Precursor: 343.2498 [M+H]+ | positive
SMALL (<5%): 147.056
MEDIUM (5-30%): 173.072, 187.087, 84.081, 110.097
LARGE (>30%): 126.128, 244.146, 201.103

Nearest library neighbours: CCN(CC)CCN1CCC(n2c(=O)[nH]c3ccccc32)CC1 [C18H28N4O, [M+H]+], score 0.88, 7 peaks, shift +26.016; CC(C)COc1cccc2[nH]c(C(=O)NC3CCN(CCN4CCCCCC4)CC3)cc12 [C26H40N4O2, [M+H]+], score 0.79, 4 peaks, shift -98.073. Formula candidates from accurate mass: C12H32ClFN8 (+0.8 ppm), C20H30N4O (+1.6 ppm), C10H31FN10S (-3.7 ppm), C19H35ClN2O (-3.7 ppm); 14 CHNOPSFCl formulas within 10 ppm. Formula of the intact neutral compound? C20H30N4O. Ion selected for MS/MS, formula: C20H31N4O+. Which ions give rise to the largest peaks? 244.146 C14H18N3O+, 201.103 C12H13N2O+, 126.128 C8H16N+. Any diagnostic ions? 84.081 = tetrahydropyridinium (piperidine type). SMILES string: CC1CCN(CCN2CCC(n3c(=O)[nH]c4ccccc43)CC2)CC1. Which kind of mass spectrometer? Bruker timsTOF Pro 2. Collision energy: 40 eV. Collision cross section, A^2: 180.8.
